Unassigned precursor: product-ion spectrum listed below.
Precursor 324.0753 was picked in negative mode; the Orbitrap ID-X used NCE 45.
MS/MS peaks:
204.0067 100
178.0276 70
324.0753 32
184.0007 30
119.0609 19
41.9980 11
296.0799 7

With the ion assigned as [M-H]-, the free molecule has mass 324.0753 + 1.0073 = 325.0826.
Got 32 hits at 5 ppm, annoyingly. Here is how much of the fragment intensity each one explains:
C9H13F2N5O6 -2.5 ppm, 100%
C15H11F4N3O -3.8 ppm, 100%
C10H17FN3O6P -4.1 ppm, 100%
C11H17ClFN3O5 -4.6 ppm, 100%
Coverage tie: C15H11F4N3O and C9H13F2N5O6. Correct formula C15H11F4N3O, mass error -3.8 ppm, RDBE 10.
Identify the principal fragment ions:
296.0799 C14H10F4N3-, loss of carbon monoxide (CO)
204.0067 C8H2F4NO-, loss of C7H8N2
184.0007 C8HF3NO-, loss of C7H9FN2
178.0276 C7H4F4N-, loss of C8H6N2O
119.0609 C7H7N2-, loss of C8H3F4NO
41.9980 CNO-, loss of C14H10F4N2; cyanate
Substructures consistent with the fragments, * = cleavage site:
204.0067 *C(=O)Nc1ccc(F)c(C(F)(F)F)c1
178.0276 *Nc1ccc(F)c(C(F)(F)F)c1
119.0609 *c1cc(C2CC2)ncn1
With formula C15H11F4N3O, the structure that explains the spectrum is FC(F)(F)c1cc(NC(=O)c2cc(C3CC3)ncn2)ccc1F.
